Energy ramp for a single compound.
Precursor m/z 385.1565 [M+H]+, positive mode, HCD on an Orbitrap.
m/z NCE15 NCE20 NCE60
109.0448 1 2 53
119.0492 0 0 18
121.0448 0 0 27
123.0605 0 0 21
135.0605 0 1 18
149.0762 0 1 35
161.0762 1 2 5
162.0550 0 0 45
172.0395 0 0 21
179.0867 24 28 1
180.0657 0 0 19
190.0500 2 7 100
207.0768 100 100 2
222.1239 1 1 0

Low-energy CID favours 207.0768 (C10H11N2O3+), whereas high-energy CID favours 190.0500 (C10H8NO3+).
1. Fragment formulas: 207.0768 C10H11N2O3+, 190.0500 C10H8NO3+, 179.0867 C11H12FO+, 172.0395 C10H6NO2+, 162.0550 C9H8NO2+, 149.0762 C10H10F+, 135.0605 C9H8F+, 123.0605 C8H8F+
2. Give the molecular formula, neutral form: C21H21FN2O4
3. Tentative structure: CC1Oc2c(cccc2C(=O)NC2(c3ccc(F)cc3)CCOCC2)NC1=O
